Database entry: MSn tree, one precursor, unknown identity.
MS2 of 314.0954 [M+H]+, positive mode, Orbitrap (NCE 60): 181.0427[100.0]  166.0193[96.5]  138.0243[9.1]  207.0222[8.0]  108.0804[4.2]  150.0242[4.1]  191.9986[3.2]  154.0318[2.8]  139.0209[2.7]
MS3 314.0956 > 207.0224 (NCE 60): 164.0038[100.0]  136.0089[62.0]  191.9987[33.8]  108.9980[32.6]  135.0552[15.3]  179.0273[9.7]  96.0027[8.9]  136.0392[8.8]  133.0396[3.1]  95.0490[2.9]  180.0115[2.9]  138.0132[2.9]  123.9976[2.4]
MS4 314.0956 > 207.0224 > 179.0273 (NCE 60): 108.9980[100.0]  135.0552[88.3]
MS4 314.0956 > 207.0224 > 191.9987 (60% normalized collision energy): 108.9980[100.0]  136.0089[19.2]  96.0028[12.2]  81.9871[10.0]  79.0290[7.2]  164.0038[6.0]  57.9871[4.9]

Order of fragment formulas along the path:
C16H16N3O2S+ -(C7H9N)-> C9H7N2O2S+ -(CO)-> C8H7N2OS+
C16H16N3O2S+ -(C7H9N)-> C9H7N2O2S+ -(CH3)-> C8H4N2O2S+
formula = C16H15N3O2S
smiles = COc1ccc2nc(NC(=O)Nc3cccc(C)c3)sc2c1
